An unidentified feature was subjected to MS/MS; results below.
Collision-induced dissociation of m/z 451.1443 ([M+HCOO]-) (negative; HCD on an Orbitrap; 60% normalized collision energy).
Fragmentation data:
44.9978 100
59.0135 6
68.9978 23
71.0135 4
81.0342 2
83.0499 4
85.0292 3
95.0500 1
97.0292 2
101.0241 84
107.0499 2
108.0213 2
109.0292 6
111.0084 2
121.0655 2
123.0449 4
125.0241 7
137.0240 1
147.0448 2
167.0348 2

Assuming [M+HCOO]-, subtracting the adduct gives 451.1443 - 44.9982 = 406.1461 Da for the neutral.
Formula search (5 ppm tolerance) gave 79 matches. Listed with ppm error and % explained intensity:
C18H27FO7S -0.1 ppm, 100%
C14H18N10O5 -0.2 ppm, 100%
C22H22N4O2S -0.6 ppm, 100%
C23H28Cl2O2 -1.3 ppm, 100%
C17H26O11 -3.5 ppm, 100%
Result: C17H26O11 (-3.5 ppm, RDBE 5). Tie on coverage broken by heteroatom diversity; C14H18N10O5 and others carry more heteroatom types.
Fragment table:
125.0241 C6H5O3-, loss of C12H22O10
109.0292 C6H5O2-, loss of C12H22O11
101.0241 C4H5O3-, loss of C14H22O10
71.0135 C3H3O2-, loss of C15H24O11
68.9978 C3HO2-, loss of C15H26O11
59.0135 C2H3O2-, loss of C16H24O11; acetate or sugar cross-ring ion
44.9978 CHO2-, loss of C17H26O11
Fragments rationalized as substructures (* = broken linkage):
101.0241 *OC=C(*)C(=O)OC
71.0135 *C(O)C(*)CO
59.0135 *C(=O)OC
Answer: Shanzhiside methyl ester; C17H26O11; COC(=O)C1=COC(OC2OC(CO)C(O)C(O)C2O)C2C1C(O)CC2(C)O
Natural-product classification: Terpenoids > Monoterpenoids
